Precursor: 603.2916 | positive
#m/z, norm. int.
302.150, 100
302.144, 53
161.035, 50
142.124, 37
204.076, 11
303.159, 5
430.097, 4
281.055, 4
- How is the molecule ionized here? [2M+H]+
- Formula: C16H19N3O3
- The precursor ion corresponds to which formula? C32H39N6O6+
- For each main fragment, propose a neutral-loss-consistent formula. 302.150 C16H20N3O3+; 204.076 C10H10N3O2+; 161.035 C8H5N2O2+; 142.124 C8H16NO+
- Top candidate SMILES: O=C(c1cc(-c2ccoc2)n[nH]1)N1CCOCC1C1CCC1
- Instrument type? Bruker timsTOF Pro 2
- Which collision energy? 40 eV
- CCS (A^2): 234.6
